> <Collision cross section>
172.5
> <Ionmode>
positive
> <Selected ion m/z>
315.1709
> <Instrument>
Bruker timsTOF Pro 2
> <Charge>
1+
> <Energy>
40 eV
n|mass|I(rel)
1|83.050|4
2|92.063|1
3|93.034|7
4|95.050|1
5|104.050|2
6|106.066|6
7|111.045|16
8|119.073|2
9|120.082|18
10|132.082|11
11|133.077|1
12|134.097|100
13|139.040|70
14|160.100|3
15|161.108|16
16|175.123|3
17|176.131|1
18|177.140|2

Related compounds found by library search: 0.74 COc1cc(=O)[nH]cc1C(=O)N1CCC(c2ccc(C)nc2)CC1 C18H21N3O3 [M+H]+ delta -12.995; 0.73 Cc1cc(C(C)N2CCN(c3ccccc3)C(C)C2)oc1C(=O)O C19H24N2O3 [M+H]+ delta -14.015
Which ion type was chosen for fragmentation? [M+H]+
MolecularFormula: C18H22N2O3
Loss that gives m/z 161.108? C8H10O3
Molecular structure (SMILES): c1(C(=O)O)oc(CN2CCN(c3ccccc3)C(C)C2)cc1C
Identified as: 3-methyl-5-[(3-methyl-4-phenylpiperazin-1-yl)methyl]furan-2-carboxylic acid
